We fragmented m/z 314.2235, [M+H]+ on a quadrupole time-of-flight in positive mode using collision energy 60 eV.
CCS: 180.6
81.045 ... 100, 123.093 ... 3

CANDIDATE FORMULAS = C11H29ClFN7 (+1.7 ppm), C19H27N3O (+2.6 ppm), C9H25F2N9O (+3.9 ppm), C12H24FN9 (+7.5 ppm); 11 CHNOPSFCl formulas within 10 ppm
FORMULA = C19H27N3O
PRECURSOR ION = C19H28N3O+
FRAGMENTS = 81.045 C4H5N2+
SMILES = c1(OC)ccc2c(c1)CCCC2CNCc1cnn(C(C)C)c1
